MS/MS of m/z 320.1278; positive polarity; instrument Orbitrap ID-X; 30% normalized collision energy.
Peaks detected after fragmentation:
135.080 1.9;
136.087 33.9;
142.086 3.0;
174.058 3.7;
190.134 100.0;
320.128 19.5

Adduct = [M+H]+
Neutral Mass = 319.1208
Formula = C20H17NO3
Smiles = CC(=O)c1c(O)c(C)c(-c2ccccc2)n(-c2ccccc2)c1=O
Name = 3-acetyl-4-hydroxy-5-methyl-1,6-diphenyl-2(1H)-pyridinone
